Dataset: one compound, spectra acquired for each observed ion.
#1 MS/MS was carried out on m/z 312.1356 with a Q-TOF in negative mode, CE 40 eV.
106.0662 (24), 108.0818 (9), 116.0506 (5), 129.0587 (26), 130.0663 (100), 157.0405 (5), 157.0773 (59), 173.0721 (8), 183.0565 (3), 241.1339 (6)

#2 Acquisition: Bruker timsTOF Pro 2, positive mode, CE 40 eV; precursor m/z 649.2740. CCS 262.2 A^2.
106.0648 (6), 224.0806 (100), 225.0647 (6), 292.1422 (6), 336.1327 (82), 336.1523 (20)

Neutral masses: 313.1429 from 312.1356 as [M-H]-; 313.1424 from 649.2740 as [2M+Na]+.
Best-fit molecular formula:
C17H19N3O3
Major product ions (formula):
from the [M-H]- precursor, 173.0721 C10H9N2O-; 157.0773 C10H9N2-; 157.0405 C9H5N2O-
Give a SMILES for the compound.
Cc1ccccc1-n1cc(C(=O)NC(C)(C(=O)O)C2CC2)cn1
Identity:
2-cyclopropyl-2-{[1-(2-methylphenyl)-1H-pyrazol-4-yl]formamido}propanoic acid
